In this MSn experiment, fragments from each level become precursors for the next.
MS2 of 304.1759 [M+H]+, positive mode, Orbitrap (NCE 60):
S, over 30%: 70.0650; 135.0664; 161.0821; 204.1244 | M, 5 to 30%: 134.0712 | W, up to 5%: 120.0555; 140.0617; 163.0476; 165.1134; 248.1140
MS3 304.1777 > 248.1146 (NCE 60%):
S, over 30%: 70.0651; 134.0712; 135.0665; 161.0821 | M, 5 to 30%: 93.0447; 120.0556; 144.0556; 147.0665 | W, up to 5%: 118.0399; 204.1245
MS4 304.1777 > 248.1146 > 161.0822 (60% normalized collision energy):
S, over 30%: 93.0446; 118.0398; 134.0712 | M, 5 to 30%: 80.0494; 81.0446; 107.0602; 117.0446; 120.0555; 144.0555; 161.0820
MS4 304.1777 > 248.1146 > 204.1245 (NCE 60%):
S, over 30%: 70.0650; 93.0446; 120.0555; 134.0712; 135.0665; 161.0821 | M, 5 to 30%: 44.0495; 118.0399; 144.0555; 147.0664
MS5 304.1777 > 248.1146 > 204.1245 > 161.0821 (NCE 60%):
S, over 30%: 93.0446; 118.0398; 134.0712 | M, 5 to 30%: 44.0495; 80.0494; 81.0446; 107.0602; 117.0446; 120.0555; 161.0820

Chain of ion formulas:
C15H22N5O2+ -(C4H8)-> C11H14N5O2+ -(C3H5NO2)-> C8H9N4+
C15H22N5O2+ -(C4H8)-> C11H14N5O2+ -(CO2)-> C10H14N5+ -(C2H5N)-> C8H9N4+
Q: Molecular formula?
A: C15H21N5O2
Q: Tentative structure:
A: CC(C)(C)OC(=O)N1CCN(c2ncnc3cc[nH]c23)CC1
